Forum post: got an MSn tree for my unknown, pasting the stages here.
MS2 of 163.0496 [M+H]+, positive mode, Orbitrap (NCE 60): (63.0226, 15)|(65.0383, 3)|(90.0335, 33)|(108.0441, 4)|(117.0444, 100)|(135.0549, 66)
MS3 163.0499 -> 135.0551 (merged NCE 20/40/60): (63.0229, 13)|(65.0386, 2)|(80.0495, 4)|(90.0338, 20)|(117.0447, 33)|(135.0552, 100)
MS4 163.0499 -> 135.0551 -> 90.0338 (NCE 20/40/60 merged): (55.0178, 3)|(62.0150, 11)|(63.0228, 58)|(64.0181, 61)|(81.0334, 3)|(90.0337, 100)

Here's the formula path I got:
C8H7N2O2+ -(CO)-> C7H7N2O+ -(CH3NO)-> C6H4N+
Formula: C8H6N2O2
Smiles: O=C(O)c1ccc2cc[nH]c2n1
Name: 1H-pyrrolo[2,3-b]pyridine-6-carboxylic acid
